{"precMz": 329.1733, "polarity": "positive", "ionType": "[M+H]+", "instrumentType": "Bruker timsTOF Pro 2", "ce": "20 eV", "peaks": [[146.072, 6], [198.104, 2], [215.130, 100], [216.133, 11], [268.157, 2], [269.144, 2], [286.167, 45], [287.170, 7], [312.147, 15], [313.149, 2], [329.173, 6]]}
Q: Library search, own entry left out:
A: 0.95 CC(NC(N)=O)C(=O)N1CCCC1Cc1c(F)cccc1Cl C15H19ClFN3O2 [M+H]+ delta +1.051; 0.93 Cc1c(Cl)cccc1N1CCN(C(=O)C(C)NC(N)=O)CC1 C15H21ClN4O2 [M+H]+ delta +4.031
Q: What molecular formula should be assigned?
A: C16H20N6O2
Q: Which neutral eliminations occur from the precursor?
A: H3N (ammonia) to 312.147, CHNO (isocyanic acid) to 286.167
Q: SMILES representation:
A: CC(NC(N)=O)C(=O)N1CCCC1c1nc(-c2ccccc2)n[nH]1
